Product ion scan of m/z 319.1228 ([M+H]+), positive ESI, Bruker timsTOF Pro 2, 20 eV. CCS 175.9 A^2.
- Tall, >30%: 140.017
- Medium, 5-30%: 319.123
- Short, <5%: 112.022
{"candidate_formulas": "C15H24ClO3P (+1.1 ppm), C9H17F3N4O5 (+1.3 ppm), C15H18N4O2S (+1.5 ppm), C16H19N2O3P (+6.9 ppm); 60 CHNOPSFCl formulas within 10 ppm", "formula": "C15H18N4O2S", "precursor_ion": "C15H19N4O2S+", "rdbe": "9", "groups": "amide, pyrrolidine, thiazole", "smiles": "O=C(CCc1cscn1)N1CCCC1c1noc(C2CC2)n1"}
